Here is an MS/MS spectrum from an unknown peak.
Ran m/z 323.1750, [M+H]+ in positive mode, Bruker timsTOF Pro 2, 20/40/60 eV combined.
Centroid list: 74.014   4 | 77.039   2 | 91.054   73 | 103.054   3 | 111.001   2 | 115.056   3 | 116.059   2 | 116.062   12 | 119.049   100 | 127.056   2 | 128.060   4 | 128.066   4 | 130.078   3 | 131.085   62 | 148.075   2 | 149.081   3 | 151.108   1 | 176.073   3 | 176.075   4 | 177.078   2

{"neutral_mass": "322.1681", "precursor_ion": "C20H23N2O2+", "fragments": "131.085 C10H11+; 119.049 C8H7O+; 91.054 C7H7+", "diagnostic_ions": "91.054 = benzyl/tropylium", "formula": "C20H22N2O2", "rdbe": "11", "groups": "amide, benzene ring", "smiles": "C1(c2ccc(CNC(=O)CNC(=O)c3ccccc3C)cc2)CC1"}
